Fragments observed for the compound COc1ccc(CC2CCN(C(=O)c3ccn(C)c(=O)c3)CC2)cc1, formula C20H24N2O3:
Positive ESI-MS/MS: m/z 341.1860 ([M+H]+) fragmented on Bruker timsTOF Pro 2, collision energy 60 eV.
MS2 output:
138.0556[0.04] C7H8NO2+,136.0396[0.14] C7H6NO2+,121.0651[0.28] C8H9O+,110.0601[0.35] C6H8NO+,109.0525[1.00] C6H7NO+,108.0453[0.15] C6H6NO+,107.0495[0.08] C7H7O+,91.0545[0.04] C7H7+,82.0658[0.04] C5H8N+,80.0496[0.26] C5H6N+,78.0344[0.08] C5H4N+
